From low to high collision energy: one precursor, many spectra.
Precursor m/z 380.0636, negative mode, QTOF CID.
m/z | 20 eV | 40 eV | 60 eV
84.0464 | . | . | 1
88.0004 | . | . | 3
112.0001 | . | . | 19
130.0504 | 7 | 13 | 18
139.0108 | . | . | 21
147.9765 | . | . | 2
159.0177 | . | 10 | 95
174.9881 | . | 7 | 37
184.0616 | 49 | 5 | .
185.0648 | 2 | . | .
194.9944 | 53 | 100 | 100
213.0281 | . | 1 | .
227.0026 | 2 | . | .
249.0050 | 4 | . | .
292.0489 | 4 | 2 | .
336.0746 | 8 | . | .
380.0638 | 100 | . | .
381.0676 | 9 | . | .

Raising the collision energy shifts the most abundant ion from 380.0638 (C14H14ClF3N3O4-) to 194.9944 (C6H3ClF3N2-).
Which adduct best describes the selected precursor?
[M-H]-
Deduce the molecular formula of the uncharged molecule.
C14H15ClF3N3O4
Connectivity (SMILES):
O=C(O)C1CN(C(=O)CCNc2ncc(C(F)(F)F)cc2Cl)CCO1
